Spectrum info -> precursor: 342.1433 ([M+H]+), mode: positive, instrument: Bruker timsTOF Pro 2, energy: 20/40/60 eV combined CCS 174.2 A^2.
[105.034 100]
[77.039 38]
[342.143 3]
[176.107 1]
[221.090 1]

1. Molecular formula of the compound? C16H18F3N3O2
2. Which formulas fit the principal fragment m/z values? 105.034 C7H5O+; 77.039 C6H5+
3. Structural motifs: amide, benzene ring, trifluoromethyl
4. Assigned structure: C(CC(F)(F)F)c1noc(C(NC(=O)c2ccccc2)C(C)C)n1
